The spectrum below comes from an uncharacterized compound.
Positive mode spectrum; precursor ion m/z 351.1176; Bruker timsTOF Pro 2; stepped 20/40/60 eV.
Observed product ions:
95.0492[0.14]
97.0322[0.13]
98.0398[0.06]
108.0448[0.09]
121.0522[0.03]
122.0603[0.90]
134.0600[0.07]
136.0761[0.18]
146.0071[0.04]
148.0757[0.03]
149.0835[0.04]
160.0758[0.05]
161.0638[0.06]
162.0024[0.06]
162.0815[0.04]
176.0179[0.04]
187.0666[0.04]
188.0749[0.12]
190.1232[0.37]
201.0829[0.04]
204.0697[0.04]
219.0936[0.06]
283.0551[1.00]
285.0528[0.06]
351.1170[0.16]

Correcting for [M+H]+, the parent compound comes out at 351.1176 - 1.0073 = 350.1103 Da.
101 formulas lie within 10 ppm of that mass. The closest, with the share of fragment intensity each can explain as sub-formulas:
C15H13F3N6O +0.1 ppm, 97%
C17H19FN2O3S +0.8 ppm, 98%
C11H20FN6O2PS +3.8 ppm, 99%
Both C17H19FN2O3S and C11H20FN6O2PS account for the product ions equally. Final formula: C17H19FN2O3S (+0.8 ppm, RDBE 9).
Fragment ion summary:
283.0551 C12H12FN2O3S+, loss of C5H8
190.1232 C12H16NO+, loss of C5H4FNO2S
162.0024 C5H5FNO2S+, loss of C12H15NO
122.0603 C7H8NO+, loss of C10H12FNO2S
95.0492 C6H7O+, loss of C11H13FN2O2S
Substructures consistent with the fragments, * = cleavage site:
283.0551 *N(c1ccc(OC)cc1)S(=O)(=O)c1cncc(F)c1
190.1232 *N(c1ccc(OC)cc1)C(C)C1CC1
162.0024 *S(=O)(=O)c1cncc(F)c1
122.0603 *N(*)c1ccc(OC)cc1
Compound: COc1ccc(N(C(C)C2CC2)S(=O)(=O)c2cncc(F)c2)cc1; Formula: C17H19FN2O3S
